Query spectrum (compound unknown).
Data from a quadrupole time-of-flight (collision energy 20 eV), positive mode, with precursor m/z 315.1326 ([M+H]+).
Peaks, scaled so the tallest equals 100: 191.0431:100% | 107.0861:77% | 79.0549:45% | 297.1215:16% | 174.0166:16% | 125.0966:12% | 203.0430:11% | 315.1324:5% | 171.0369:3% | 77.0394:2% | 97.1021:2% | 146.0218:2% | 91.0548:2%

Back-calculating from [M+H]+, 315.1326 - 1.0073 yields a neutral mass of 314.1253 Da.
47 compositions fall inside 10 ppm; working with C15H17F3N2O2 (+3.5 ppm; RDBE 7).
Assign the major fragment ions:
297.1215 C15H16F3N2O+, loss of water (H2O)
203.0430 C8H6F3N2O+, loss of C7H12O
191.0431 C7H6F3N2O+, loss of C8H12O
174.0166 C7H3F3NO+, loss of C8H15NO
171.0369 C7H5F2N2O+, loss of C8H13FO
125.0966 C8H13O+, loss of C7H5F3N2O
107.0861 C8H11+, loss of C7H7F3N2O2
Likely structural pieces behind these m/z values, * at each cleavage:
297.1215 *C1CCN(C(=O)c2ncccc2C(F)(F)F)C12CCCC2
203.0430 *CN(*)C(=O)c1ncccc1C(F)(F)F
191.0431 *N(*)C(=O)c1ncccc1C(F)(F)F
174.0166 *C(=O)c1ncccc1C(F)(F)F
Identified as O=C(c1ncccc1C(F)(F)F)N1CCC(O)C12CCCC2 (molecular formula C15H17F3N2O2).
